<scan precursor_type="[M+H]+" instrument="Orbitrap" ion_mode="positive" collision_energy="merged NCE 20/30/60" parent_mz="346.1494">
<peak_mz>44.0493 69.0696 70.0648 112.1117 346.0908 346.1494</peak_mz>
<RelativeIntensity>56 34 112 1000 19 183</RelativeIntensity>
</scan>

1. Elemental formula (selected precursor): C17H21FN5S+
2. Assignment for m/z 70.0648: C4H8N+
3. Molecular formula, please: C17H20FN5S
4. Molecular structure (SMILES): CC1CCN(Cc2nnc3n2N=C(c2ccc(F)cc2)CS3)CC1
